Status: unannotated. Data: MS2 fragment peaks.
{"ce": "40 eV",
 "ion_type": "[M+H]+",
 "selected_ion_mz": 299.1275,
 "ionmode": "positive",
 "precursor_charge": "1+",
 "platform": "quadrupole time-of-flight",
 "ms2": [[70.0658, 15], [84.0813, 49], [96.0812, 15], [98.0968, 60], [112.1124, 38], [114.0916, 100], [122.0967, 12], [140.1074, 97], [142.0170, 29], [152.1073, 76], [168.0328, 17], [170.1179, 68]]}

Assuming [M+H]+, subtracting the adduct gives 299.1275 - 1.0073 = 298.1202 Da for the neutral.
Accurate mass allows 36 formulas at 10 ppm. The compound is C13H19ClN4O2 (+1.9 ppm, 6 rings plus double bonds).
Candidate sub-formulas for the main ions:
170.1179 C9H16NO2+, loss of C4H4ClN3
168.0328 C7H7ClN3+, loss of C6H13NO2
152.1073 C9H14NO+, loss of C4H6ClN3O
142.0170 C5H5ClN3+, loss of C8H15NO2
140.1074 C8H14NO+, loss of C5H6ClN3O
114.0916 C6H12NO+, loss of C7H8ClN3O
112.1124 C7H14N+, loss of C6H6ClN3O2
98.0968 C6H12N+, loss of C7H8ClN3O2
84.0813 C5H10N+, loss of C8H10ClN3O2
Fragment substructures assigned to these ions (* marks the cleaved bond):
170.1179 *CC1(CO)COCC2CCCN21
152.1073 *CC1(C*)COCC2CCCN21
142.0170 *CNc1ncc(Cl)cn1
114.0916 *COCC1CCCN1*
Correct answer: C1CCC2COCC(CO)(CNc3ncc(Cl)cn3)N12 with formula C13H19ClN4O2
